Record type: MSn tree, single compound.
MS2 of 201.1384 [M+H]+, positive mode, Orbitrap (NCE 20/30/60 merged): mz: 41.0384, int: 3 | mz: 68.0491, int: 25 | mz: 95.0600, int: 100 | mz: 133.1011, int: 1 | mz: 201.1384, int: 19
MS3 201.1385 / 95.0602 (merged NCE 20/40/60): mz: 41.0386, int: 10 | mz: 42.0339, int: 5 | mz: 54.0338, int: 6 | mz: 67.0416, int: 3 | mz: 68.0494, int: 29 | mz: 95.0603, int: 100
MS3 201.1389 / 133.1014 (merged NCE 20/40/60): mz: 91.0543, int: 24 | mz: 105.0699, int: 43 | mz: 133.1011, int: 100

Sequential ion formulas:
C13H17N2+, minus C8H10 gives C5H7N2+
C13H17N2+, minus C3H4N2 gives C10H13+
FORMULA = C13H16N2
SMILES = Cc1cccc(C(C)c2cnc[nH]2)c1C
